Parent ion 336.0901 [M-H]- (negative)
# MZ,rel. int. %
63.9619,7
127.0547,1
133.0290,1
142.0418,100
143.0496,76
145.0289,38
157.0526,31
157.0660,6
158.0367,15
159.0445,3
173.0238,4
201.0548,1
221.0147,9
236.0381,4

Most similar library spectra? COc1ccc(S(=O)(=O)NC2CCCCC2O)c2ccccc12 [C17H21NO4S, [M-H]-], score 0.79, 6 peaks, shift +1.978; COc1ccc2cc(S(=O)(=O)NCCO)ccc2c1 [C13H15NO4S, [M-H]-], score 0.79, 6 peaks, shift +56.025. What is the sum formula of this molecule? C16H19NO5S. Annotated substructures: carboxylic acid; methoxy; sulfonamide; benzene ring. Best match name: (2R)-2-(4-methoxynaphthalene-1-sulfonamido)-3-methylbutanoic acid. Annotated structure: COc1ccc(S(=O)(=O)NC(C(=O)O)C(C)C)c2ccccc12. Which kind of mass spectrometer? Orbitrap ID-X. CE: NCE 60.
